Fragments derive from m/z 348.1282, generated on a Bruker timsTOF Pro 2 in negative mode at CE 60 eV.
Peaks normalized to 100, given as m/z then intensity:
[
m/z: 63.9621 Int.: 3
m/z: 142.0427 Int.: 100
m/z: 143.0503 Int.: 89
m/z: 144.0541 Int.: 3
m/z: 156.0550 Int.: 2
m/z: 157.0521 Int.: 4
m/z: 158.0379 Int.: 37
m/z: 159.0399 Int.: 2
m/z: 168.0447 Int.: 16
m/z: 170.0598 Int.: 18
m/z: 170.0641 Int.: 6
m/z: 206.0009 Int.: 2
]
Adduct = [M-H]-
Formula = C18H23NO4S
Smiles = CCCOc1ccc2cc(S(=O)(=O)NCC3CCCO3)ccc2c1
Name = N-[(oxolan-2-yl)methyl]-6-propoxynaphthalene-2-sulfonamide
